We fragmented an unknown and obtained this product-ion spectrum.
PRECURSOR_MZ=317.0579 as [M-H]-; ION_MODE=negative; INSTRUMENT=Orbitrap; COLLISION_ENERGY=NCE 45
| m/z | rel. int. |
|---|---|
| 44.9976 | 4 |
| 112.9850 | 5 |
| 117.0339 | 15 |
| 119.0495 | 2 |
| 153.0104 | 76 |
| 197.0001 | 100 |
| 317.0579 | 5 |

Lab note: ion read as [M-H]-, so M = 317.0579 + 1.0073 = 318.0652 Da.
Only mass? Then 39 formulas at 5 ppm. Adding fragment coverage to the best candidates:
C12H16Cl2N4O2 +0.5 ppm, 98%
C7H13ClF2N6O4 -1.0 ppm, 98%
C11H10N8O2S +1.4 ppm, 98%
C16H15O5P -1.7 ppm, 98%
C17H15ClO4 -2.2 ppm, 98%
Fragment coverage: C17H15ClO4 equals C16H15O5P. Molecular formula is C17H15ClO4 (-2.2 ppm, RDBE 10).
The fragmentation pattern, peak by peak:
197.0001 C9H6ClO3-, loss of C8H8O
153.0104 C8H6ClO-, loss of C9H8O3
117.0339 C8H5O-, loss of C9H9ClO3
44.9976 CHO2-, loss of C16H13ClO2
Note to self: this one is c1(O)cc(C=CC(=O)OCCc2cccc(O)c2)ccc1Cl, C17H15ClO4.
